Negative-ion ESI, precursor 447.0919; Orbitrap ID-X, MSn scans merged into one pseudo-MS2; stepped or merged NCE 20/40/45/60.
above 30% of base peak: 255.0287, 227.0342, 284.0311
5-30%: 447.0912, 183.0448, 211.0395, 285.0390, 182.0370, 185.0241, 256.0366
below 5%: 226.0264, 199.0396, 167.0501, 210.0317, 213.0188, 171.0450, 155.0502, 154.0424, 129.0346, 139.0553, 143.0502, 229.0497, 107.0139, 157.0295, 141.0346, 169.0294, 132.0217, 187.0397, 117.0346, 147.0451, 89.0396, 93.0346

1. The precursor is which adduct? [M-H]-
2. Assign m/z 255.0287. C14H7O5-
3. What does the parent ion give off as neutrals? C6H10O5 (an anhydrohexose) to 285.0390
4. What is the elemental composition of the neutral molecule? C21H20O11
5. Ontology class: Flavonoid glycosides
6. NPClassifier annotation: Shikimates and Phenylpropanoids / Flavonoids
7. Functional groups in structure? phenol; alcohol; glycoside; benzene ring
8. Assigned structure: O=c1c(OC2OC(CO)C(O)C(O)C2O)c(-c2ccc(O)cc2)oc2cc(O)cc(O)c12
9. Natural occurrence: Camellia sinensis, Phaseolus vulgaris, Ginkgo biloba, among others
